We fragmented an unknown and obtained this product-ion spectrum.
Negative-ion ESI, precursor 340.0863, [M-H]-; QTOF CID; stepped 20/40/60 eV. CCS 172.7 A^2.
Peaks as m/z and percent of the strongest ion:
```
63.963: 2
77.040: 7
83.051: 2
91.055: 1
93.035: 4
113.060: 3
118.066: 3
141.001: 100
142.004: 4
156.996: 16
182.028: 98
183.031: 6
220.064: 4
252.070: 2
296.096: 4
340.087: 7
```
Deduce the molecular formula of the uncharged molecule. C15H19NO6S. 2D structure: O=C(O)c1ccccc1S(=O)(=O)N1CCOC2(CCOCC2)C1. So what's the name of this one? 2-{1,9-dioxa-4-azaspiro[5.5]undecane-4-sulfonyl}benzoic acid.
